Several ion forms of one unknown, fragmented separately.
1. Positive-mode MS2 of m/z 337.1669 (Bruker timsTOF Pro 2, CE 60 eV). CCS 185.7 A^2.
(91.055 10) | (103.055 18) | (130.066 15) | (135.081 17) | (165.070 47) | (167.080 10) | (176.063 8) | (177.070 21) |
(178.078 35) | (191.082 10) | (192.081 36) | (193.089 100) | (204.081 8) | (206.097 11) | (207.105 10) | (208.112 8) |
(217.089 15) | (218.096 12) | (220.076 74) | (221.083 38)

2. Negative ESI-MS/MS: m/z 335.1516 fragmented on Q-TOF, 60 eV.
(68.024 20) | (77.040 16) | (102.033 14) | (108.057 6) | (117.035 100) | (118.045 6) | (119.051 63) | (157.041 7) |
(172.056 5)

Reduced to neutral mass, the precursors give 336.1596 from 337.1669 as [M+H]+; 336.1589 from 335.1516 as [M-H]-.
{"formula": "C19H20N4O2", "fragments": "from the [M-H]- precursor, 172.056 C11H8O2-, 119.051 C8H7O-, 118.045 C8H6O-, 117.035 C8H5O-, 77.040 C6H5-", "smiles": "C(C)(OC)(C(=O)Nc1cccc(Cn2cncn2)c1)c1ccccc1"}
